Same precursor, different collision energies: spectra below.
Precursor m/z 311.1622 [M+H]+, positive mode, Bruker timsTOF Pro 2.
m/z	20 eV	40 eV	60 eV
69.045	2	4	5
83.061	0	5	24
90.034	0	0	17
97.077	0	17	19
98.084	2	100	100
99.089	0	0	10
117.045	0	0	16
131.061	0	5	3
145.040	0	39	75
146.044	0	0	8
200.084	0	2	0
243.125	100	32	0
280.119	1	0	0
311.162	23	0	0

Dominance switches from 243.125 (C13H15N4O+) to 98.084 (C5H10N2+) across the collision energy range.
{"fragments": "243.125 C13H15N4O+; 145.040 C8H5N2O+; 117.045 C7H5N2+; 98.084 C5H10N2+; 97.077 C5H9N2+; 83.061 C4H7N2+", "formula": "C16H18N6O", "smiles": "CN1CCN(C(=O)c2n[nH]c3ccccc23)CC1c1ncc[nH]1"}
